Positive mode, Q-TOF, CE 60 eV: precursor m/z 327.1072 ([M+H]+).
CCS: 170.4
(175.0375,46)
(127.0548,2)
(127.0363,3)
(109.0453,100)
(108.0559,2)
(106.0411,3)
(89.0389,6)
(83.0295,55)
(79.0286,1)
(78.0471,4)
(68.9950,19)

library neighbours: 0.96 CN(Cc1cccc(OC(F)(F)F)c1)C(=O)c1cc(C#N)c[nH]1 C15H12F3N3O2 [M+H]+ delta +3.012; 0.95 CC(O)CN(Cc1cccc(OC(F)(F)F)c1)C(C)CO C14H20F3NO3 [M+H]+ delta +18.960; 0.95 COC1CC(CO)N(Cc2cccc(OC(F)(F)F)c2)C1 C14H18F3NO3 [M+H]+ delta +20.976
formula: C14H13F3N4O2
smiles: c1c(CN(C)c2ccc(C(N)=O)nn2)cccc1OC(F)(F)F
